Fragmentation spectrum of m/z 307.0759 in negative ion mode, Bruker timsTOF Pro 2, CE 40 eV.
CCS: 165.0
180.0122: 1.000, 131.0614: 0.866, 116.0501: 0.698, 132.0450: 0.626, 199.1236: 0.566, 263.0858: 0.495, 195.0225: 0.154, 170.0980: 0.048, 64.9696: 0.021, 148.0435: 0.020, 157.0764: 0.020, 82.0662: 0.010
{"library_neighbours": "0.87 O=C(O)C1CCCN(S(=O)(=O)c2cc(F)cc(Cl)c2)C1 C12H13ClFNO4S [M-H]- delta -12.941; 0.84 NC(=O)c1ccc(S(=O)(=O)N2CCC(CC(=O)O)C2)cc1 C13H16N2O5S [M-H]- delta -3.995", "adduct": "[M-H]-", "neutral_mass": "308.0831", "candidate_formulas": "C14H16N2O4S (+0.3 ppm), C13H18ClFO5 (+1.6 ppm), C22H12O2 (-1.8 ppm), C7H13F5N6S (-3.5 ppm), C13H19F2O2PS (+6.6 ppm); 64 CHNOPSFCl formulas within 10 ppm", "formula": "C14H16N2O4S", "neutral_losses": "CO2 (carbon dioxide) to 263.0858", "smiles": "Cc1cc(S(=O)(=O)N2CCCC(C(=O)O)C2)ccc1C#N"}
